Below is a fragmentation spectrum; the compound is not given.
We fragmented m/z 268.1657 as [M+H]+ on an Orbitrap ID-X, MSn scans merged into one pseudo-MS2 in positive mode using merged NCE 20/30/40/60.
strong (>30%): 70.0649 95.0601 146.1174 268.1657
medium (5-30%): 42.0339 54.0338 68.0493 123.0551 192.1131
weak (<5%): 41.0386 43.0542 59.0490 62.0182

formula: C13H21N3O3
smiles: Cn1cc(CC(=O)N2CCC(OCCOC)C2)cn1
